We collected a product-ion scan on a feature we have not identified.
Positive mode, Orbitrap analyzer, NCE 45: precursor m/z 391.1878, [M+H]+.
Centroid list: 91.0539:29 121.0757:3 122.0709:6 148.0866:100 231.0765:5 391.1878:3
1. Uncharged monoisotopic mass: 390.1804
2. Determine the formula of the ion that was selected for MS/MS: C21H23N6O2+
3. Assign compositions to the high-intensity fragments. 148.0866 C8H10N3+, 122.0709 C6H8N3+, 121.0757 C7H9N2+, 91.0539 C7H7+
4. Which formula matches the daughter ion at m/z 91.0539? C7H7+
5. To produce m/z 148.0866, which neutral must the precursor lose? C13H13N3O2
6. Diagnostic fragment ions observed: 91.0539 = benzyl/tropylium
7. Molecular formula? C21H22N6O2
8. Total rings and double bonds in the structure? 14
9. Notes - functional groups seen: amide, aniline nitrogen, benzene ring
10. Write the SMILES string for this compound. Cc1ccc(N2CC(N(C)C(=O)c3ccc(=O)n(Cc4ccccc4)n3)C2)nn1
11. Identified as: 1-benzyl-N-methyl-N-[1-(6-methylpyridazin-3-yl)azetidin-3-yl]-6-oxo-1,6-dihydropyridazine-3-carboxamide
